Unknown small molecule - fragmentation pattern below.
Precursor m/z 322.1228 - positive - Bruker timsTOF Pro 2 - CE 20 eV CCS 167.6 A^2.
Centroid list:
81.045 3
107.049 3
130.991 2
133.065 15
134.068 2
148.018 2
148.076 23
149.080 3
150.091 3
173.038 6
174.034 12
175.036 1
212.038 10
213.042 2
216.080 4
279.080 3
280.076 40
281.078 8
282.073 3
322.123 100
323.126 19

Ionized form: [M+H]+. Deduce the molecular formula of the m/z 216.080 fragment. C8H14N3O2S+. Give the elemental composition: C15H19N3O3S. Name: 4-{[1-(propan-2-yl)-1H-pyrazol-4-yl]sulfonyl}-2,3,4,5-tetrahydro-1,4-benzoxazepine. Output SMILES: CC(C)n1cc(S(=O)(=O)N2CCOc3ccccc3C2)cn1.
